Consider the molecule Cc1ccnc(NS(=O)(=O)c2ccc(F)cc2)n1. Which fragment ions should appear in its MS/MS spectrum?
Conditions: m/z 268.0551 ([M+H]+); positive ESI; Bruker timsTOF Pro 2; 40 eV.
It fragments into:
Mz:95.030, ab:100, ann:C6H4F+
Mz:109.064, ab:32
Mz:202.078, ab:17
Mz:82.053, ab:14
Mz:75.023, ab:11, ann:C6H3+
Mz:74.016, ab:4
Mz:123.036, ab:4
Mz:158.992, ab:4, ann:C6H4FO2S+
Ion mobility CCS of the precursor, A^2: 154.2
